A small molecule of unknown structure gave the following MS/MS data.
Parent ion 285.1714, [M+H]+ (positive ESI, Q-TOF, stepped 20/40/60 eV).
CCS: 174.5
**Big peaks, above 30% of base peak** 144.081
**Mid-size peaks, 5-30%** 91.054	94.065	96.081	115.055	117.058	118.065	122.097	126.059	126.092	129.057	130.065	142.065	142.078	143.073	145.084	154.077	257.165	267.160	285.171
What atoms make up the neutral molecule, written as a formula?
C16H20N4O
Give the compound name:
5-{[1-(2-methylphenyl)-1H-1,2,3-triazol-4-yl]methyl}-5-azaspiro[2.4]heptan-7-ol
Please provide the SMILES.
Cc1ccccc1-n1cc(CN2CC(O)C3(CC3)C2)nn1
